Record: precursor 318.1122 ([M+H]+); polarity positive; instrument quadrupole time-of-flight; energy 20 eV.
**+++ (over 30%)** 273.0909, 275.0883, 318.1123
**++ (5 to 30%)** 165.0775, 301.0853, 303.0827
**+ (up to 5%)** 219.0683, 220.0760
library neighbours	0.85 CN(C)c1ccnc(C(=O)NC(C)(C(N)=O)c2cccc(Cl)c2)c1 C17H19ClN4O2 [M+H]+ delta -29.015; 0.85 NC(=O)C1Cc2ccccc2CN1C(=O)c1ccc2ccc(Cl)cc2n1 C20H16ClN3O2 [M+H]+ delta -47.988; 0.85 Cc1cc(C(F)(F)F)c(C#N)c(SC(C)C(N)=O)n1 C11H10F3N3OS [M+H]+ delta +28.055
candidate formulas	C15H16ClN5O (+1.8 ppm), C8H18F2N5O4P (-4.8 ppm), C10H13F6N5 (-8.2 ppm); 55 CHNOPSFCl formulas within 10 ppm
formula	C15H16ClN5O
smiles	NC(=O)c1cncc(N2CCN(c3ccc(Cl)cc3)CC2)n1
